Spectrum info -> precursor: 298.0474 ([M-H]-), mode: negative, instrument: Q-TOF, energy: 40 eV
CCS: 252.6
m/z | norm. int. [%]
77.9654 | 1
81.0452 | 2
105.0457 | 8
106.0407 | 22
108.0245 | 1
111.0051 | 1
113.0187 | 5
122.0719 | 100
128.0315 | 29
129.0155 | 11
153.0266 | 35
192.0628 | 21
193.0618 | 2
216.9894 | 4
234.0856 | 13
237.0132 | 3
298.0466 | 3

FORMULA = C12H11F2N3O2S
SMILES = Fc1cc(F)cc(S(=O)(=O)Nc2nc(C)cc(C)n2)c1
NAME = N-(4,6-dimethylpyrimidin-2-yl)-3,5-difluorobenzene-1-sulfonamide
